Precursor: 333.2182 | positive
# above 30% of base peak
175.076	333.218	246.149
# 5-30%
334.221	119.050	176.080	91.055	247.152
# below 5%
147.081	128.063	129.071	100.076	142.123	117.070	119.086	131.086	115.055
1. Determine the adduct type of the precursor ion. [M+H]+
2. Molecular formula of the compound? C19H28N2O3
3. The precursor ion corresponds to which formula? C19H29N2O3+
4. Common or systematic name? N-[2-methyl-3-(morpholin-4-yl)propyl]-3-(oxolan-3-yl)benzamide
5. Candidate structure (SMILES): C(C(C)CNC(=O)c1cccc(C2CCOC2)c1)N1CCOCC1
6. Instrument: Bruker timsTOF Pro 2
7. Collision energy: stepped 20/40/60 eV
8. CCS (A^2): 184.0
